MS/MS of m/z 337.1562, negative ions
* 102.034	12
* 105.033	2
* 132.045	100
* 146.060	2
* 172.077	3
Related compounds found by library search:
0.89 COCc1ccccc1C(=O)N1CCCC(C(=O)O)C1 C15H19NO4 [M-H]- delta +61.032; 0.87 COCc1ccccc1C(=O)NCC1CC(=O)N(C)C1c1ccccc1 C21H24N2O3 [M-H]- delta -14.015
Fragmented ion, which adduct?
[M-H]-
What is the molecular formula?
C20H22N2O3
Predicted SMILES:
COCc1ccccc1C(=O)NC1CC(=O)N(Cc2ccccc2)C1
Which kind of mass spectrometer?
Bruker timsTOF Pro 2
Energy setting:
40 eV
Collision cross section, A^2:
186.4
